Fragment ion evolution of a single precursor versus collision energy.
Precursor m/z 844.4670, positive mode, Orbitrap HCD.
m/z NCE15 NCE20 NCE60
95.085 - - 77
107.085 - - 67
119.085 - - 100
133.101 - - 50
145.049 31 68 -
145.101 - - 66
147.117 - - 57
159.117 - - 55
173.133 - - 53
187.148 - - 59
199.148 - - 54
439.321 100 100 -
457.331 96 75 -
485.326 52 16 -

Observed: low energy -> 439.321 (C29H43O3+) base peak; high energy -> 119.085 (C9H11+) base peak.
{"adduct": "[M+NH4]+", "fragments": "485.326 C30H45O5+; 457.331 C29H45O4+; 439.321 C29H43O3+; 199.148 C15H19+; 187.148 C14H19+; 173.133 C13H17+; 159.117 C12H15+; 147.117 C11H15+", "formula": "C42H66O16", "smiles": "CC1CCC2(C(=O)OC3OC(COC4OC(CO)C(O)C(O)C4O)C(O)C(O)C3O)CCC3(C)C(=CCC4C5(C)CCC(O)C(C)(C(=O)O)C5CCC43C)C2C1(C)O"}
